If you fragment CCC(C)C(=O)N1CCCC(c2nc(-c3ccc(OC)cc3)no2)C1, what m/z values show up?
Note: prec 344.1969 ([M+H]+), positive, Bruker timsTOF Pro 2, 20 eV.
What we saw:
84.081|16 C5H10N+
112.076|33 C6H10NO+
168.139|27 C10H18NO+
196.134|100
260.140|20 C14H18N3O2+
344.198|17 C19H26N3O3+
